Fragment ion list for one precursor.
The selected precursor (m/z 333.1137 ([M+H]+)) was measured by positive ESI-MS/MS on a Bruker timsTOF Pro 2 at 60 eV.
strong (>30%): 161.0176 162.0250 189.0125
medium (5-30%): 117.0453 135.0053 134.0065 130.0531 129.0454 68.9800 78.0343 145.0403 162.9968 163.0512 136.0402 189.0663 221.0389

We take [M+H]+, so the intact neutral weighs 333.1137 - 1.0073 = 332.1064 Da.
Within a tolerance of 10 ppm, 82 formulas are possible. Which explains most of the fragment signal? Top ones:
C11H17FN6O3S -0.8 ppm, 84%
C14H16N6O2S +2.6 ppm, 95%
C12H18FN4O4P +4.4 ppm, 90%
C10H16N6O7 -4.9 ppm, 83%
Highest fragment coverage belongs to C14H16N6O2S, which deviates by +2.6 ppm and has RDBE 10.
Which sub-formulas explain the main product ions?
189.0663 C10H9N2O2+, loss of C4H8N4S
189.0125 C9H5N2OS+, loss of C5H12N4O
163.0512 C8H7N2O2+, loss of C6H10N4S
162.0250 C8H6N2S+, loss of C6H11N4O2
161.0176 C8H5N2S+, loss of C6H12N4O2
145.0403 C8H5N2O+, loss of C6H12N4OS
130.0531 C8H6N2+, loss of C6H11N4O2S
129.0454 C8H5N2+, loss of C6H12N4O2S
117.0453 C7H5N2+, loss of C7H12N4O2S
Bond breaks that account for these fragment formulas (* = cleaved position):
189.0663 *Cc1cn2cccc(C(=O)OC)c2n1
189.0125 *SCc1cn2cccc(C(*)=O)c2n1
163.0512 *OC(=O)c1cccn2cc(*)nc12
162.0250 *SCc1cn2cccc(*)c2n1
The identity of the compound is COC(=O)c1cccn2cc(CSc3nnnn3C(C)C)nc12, formula C14H16N6O2S.
